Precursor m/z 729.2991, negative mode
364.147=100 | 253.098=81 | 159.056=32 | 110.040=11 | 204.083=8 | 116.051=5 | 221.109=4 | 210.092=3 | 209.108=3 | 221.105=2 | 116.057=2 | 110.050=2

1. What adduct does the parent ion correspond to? [2M-H]-
2. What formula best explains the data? C21H20FN3O2
3. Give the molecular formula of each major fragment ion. 364.147 C21H19FN3O2-; 253.098 C15H13N2O2-; 204.083 C12H11FNO-; 159.056 C9H7N2O-; 110.040 C6H5FN-
4. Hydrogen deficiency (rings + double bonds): 13
5. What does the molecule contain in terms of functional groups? amide, benzene ring, indole, piperidine, aryl fluoride
6. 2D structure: O=C(Nc1ccc(F)cc1)C1CCN(C(=O)c2cc3ccccc3[nH]2)CC1
7. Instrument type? Bruker timsTOF Pro 2
8. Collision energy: 60 eV
9. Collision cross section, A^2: 265.0
